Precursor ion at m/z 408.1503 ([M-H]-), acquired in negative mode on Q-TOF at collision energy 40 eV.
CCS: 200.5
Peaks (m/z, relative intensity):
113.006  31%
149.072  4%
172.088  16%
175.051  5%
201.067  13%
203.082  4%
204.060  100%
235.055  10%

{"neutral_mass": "409.1572", "precursor_ion": "C21H22N5O2S-", "fragments": "235.055 C11H11N2O2S-, 204.060 C10H10N3S-, 203.082 C11H11N2O2-, 175.051 C9H7N2O2-, 172.088 C10H10N3-", "formula": "C21H23N5O2S", "smiles": "Cc1nnc(SC(C)C(=O)Nc2ccc(NC(C)=O)cc2)n1Cc1ccccc1"}
